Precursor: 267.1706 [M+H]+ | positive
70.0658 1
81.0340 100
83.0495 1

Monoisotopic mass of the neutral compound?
266.1630
Which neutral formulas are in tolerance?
C14H22N2O3 (+1.1 ppm), C12H24F2N2S (+1.9 ppm), C9H23ClN6O (+4.3 ppm), C8H23N6O2P (+4.9 ppm), C14H22F4 (-9.2 ppm); 12 CHNOPSFCl formulas within 10 ppm
What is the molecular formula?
C14H22N2O3
Give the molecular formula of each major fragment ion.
81.0340 C5H5O+
Detected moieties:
urea; furan
Deduced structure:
CC(C)NC(=O)N(Cc1ccco1)CC1CCCO1
Instrument:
Bruker timsTOF Pro 2
CE:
40 eV
CCS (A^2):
160.8
